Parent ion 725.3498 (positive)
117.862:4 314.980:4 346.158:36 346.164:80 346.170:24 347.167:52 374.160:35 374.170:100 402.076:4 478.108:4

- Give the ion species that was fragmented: [2M+Na]+
- Best-fit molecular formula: C18H21N7O
- Annotated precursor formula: C36H42N14NaO2+
- Major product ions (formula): 374.170 C18H21N7NaO+
- Please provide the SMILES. c1cc(-n2nc(C)cc2C)ccc1C(=O)N1CCCC(c2nnn[nH]2)C1
- Instrument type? Bruker timsTOF Pro 2
- Collision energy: stepped 20/40/60 eV
- Collision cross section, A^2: 269.0
